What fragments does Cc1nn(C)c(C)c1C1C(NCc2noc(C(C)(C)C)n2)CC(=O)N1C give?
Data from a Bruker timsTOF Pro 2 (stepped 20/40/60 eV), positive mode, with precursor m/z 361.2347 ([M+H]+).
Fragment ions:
111.092 (17), 123.092 (48), 125.072 (24), 147.092 (19), 149.108 (10), 150.067 (8), 161.097 (10), 162.103 (15), 167.093 (12), 176.119 (31), 204.115 (28), 206.129 (18), 235.156 (12), 251.151 (87), 330.193 (100), 361.236 (19)
Collision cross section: 190.0
